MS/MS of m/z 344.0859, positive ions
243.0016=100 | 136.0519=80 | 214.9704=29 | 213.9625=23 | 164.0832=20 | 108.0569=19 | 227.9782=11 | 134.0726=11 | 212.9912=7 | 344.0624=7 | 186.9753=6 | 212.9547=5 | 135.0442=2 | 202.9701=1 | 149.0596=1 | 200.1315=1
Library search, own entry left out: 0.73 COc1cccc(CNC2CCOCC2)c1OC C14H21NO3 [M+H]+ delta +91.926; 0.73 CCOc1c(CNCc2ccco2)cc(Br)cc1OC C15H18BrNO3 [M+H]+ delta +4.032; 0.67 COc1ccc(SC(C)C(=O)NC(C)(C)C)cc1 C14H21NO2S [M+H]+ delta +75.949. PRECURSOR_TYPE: [M+H]+. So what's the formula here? C15H22BrNO3. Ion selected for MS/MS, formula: C15H23BrNO3+. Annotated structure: CCOc1c(CNCC2CCCO2)cc(Br)cc1OC. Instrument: Orbitrap ID-X. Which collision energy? 30% (normalized).
